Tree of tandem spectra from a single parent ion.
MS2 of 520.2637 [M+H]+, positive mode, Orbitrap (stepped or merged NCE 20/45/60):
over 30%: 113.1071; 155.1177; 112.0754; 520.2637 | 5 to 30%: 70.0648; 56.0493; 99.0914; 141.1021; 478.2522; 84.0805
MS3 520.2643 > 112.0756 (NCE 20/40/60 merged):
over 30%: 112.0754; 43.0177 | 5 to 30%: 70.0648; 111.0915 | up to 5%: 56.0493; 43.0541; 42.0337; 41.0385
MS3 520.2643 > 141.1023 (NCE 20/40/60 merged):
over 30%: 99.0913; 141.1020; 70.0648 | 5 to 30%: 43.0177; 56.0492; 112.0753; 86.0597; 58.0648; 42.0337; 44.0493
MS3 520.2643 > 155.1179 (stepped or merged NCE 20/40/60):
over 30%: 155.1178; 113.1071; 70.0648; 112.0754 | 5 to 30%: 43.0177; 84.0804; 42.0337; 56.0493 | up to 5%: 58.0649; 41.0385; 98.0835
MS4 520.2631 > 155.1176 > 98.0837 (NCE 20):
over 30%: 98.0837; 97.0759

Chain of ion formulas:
C25H33F3N7O2+ -(C19H23F3N6O)-> C6H10NO+
C25H33F3N7O2+ -(C18H20F3N5O)-> C7H13N2O+
C25H33F3N7O2+ -(C17H18F3N5O)-> C8H15N2O+ -(C3H5O)-> C5H10N2+
Empirical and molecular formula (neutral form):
C25H32F3N7O2
Compound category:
Piperidines / Phenylpiperidines
SMILES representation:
O(CCN1CCN(C(C)=O)CC1)c1ccc(C2CCN(C3=Nn4c(nnc4C(F)(F)F)CC3)CC2)cc1
